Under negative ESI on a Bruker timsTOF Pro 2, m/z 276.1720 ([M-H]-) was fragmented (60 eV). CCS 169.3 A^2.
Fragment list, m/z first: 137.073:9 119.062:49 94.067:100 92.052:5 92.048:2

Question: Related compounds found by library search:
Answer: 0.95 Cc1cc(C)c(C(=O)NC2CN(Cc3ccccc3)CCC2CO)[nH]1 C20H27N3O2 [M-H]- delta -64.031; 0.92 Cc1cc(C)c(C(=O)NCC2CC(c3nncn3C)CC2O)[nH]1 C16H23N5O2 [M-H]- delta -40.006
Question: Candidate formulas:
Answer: C15H23N3O2 (+0.9 ppm), C8H23N9S (-1.6 ppm), C13H28NO3P (-5.1 ppm), C8H20FN9O (+6.5 ppm), C13H22F3N3 (+9.7 ppm); 8 CHNOPSFCl formulas within 10 ppm
Question: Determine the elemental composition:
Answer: C15H23N3O2
Question: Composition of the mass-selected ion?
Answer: C15H22N3O2-
Question: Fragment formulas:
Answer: 137.073 C7H9N2O-, 119.062 C7H7N2-, 94.067 C6H8N-, 92.052 C6H6N-
Question: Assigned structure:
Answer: c1(C)cc(C)[nH]c1C(=O)NC1(CC(N)=O)CCCCC1
